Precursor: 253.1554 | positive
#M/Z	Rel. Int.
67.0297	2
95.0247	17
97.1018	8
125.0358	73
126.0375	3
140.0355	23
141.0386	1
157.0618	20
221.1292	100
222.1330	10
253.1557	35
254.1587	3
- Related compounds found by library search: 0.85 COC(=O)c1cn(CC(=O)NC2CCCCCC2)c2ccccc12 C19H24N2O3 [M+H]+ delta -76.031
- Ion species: [M+H]+
- what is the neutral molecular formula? C13H20N2O3
- Major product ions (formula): 221.1292 C12H17N2O2+, 157.0618 C6H9N2O3+, 140.0355 C6H6NO3+, 125.0358 C5H5N2O2+, 95.0247 C4H3N2O+
- SMILES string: COCc1nocc1C(=O)NC1CCC(C)CC1
- Compound: 3-(methoxymethyl)-N-[(1r,4r)-4-methylcyclohexyl]-1,2-oxazole-4-carboxamide
- Which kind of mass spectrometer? Bruker timsTOF Pro 2
- Energy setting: stepped 20/40/60 eV
- Collision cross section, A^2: 160.8
